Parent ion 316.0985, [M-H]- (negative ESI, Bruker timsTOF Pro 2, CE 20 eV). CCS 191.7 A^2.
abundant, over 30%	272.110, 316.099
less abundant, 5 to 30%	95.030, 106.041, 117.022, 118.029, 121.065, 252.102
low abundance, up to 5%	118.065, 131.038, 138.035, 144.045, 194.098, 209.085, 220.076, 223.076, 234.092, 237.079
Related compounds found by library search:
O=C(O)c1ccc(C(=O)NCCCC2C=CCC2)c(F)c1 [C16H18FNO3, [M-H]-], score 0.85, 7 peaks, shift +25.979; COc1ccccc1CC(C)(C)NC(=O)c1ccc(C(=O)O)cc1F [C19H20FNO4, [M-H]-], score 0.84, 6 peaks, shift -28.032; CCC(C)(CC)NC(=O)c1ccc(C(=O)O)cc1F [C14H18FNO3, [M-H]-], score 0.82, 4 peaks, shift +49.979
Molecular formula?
C17H16FNO4
DBE:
10
Assigned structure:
COc1ccccc1CCNC(=O)c1ccc(C(=O)O)cc1F
